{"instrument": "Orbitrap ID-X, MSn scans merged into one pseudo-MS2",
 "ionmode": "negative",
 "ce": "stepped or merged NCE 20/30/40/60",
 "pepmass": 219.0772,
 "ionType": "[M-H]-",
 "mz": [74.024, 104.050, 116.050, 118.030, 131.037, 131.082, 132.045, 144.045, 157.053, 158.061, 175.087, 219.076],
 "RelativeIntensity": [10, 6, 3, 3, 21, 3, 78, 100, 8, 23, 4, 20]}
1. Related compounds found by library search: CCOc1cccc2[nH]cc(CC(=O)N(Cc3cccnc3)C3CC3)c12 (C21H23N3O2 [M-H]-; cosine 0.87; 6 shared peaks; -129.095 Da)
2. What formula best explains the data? C11H12N2O3
3. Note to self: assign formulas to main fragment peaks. 158.061 C10H8NO-, 144.045 C9H6NO-, 132.045 C8H6NO-
4. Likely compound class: Tryptamines and derivatives
5. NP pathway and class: Amino acids and Peptides; Small peptides
6. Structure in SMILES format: NC(Cc1c[nH]c2ccc(O)cc12)C(=O)O
7. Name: 5-hydroxy-L-tryptophan
8. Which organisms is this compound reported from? Homo sapiens
